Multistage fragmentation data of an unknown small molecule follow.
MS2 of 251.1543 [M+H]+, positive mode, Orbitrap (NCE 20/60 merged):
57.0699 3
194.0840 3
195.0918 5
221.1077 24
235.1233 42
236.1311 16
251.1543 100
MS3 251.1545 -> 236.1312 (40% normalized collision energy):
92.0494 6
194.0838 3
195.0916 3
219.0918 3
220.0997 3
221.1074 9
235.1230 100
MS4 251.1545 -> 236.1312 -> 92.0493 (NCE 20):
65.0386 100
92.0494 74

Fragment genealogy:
C17H19N2+ -(CH3)-> C16H16N2+
Q: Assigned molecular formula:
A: C17H18N2
Q: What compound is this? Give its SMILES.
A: CC(C)(C)c1ccc(-c2nc3ccccc3[nH]2)cc1
